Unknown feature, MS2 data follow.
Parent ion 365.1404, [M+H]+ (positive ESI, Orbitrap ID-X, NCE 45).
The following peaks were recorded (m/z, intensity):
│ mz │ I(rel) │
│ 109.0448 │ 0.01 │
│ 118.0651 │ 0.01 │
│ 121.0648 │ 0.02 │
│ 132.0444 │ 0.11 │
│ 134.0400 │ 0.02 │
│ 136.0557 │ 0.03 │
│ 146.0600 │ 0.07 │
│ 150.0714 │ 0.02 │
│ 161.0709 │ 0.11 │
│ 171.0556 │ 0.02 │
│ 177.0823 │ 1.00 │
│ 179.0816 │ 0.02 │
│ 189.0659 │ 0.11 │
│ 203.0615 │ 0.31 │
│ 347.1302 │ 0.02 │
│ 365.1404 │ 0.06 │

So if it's [M+H]+, the molecule itself is 365.1404 - 1.0073 = 364.1331 Da.
Accurate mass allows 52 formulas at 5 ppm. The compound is C20H17FN4O2 (-1.2 ppm, 14 rings plus double bonds).
MS2 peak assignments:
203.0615 C11H8FN2O+, loss of C9H10N2O
189.0659 C10H9N2O2+, loss of C10H9FN2
177.0823 C10H10FN2+, loss of C10H8N2O2
161.0709 C9H9N2O+, loss of C11H9FN2O
146.0600 C9H8NO+, loss of C11H10FN3O
132.0444 C8H6NO+, loss of C12H12FN3O
Which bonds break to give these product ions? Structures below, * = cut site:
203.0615 *C(=O)c1cc(-c2ccc(F)cc2)nn1C
189.0659 *C(=O)Nc1ccc2c(c1)C(=O)NCC2
177.0823 *c1cc(-c2ccc(F)cc2)nn1C
161.0709 *Nc1ccc2c(c1)C(=O)NCC2
Compound: Cn1nc(-c2ccc(F)cc2)cc1C(=O)Nc1ccc2c(c1)C(=O)NCC2; Formula: C20H17FN4O2
